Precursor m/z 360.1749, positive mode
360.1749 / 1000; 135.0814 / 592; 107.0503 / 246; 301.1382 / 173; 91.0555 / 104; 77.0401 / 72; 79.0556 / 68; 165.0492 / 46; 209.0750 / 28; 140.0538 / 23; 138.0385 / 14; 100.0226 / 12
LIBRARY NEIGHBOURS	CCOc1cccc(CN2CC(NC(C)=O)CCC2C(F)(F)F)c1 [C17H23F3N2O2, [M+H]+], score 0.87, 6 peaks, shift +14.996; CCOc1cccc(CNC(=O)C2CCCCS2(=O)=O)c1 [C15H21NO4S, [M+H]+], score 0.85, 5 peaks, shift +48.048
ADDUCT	[M+H]+
FORMULA	C19H25N3O2S
PRECURSOR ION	C19H26N3O2S+
DIAGNOSTIC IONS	91.0555 = benzyl/tropylium; 77.0401 = phenyl
GROUPS	amide, tertiary amine, benzene ring, pyrrolidine, thiazole
SMILES	CCOc1cccc(CN2CCC(NC(C)=O)(c3nc(C)cs3)C2)c1
INSTRUMENT	Bruker timsTOF Pro 2
COLLISION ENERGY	stepped 20/40/60 eV
CCS	190.8
